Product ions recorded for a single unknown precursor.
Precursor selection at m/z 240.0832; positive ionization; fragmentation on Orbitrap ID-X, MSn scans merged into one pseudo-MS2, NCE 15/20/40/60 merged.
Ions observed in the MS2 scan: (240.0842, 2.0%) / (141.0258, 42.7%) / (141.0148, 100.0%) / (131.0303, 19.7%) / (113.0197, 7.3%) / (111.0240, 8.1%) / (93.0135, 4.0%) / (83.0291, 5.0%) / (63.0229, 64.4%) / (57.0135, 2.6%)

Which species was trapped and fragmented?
[M+H-H2O]+
Top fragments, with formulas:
141.0148 C7H3F2O+; 113.0197 C6H3F2+; 93.0135 C6H2F+; 63.0229 C5H3+
Identify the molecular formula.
C12H13F2NO3
Anyone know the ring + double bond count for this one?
6
Translate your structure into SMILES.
N(CCCCC(=O)O)C(=O)c1cc(F)ccc1F
